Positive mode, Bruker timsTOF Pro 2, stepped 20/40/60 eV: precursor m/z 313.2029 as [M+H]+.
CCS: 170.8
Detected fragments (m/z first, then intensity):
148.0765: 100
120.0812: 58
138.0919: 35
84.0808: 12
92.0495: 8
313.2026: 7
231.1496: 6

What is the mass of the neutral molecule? 312.1950
Deduce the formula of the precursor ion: C18H25N4O+
Single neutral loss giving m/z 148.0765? C9H15N3
Empirical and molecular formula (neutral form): C18H24N4O
What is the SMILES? Cc1cnn(CC2CCCN2C(=O)CCCc2ccccn2)c1
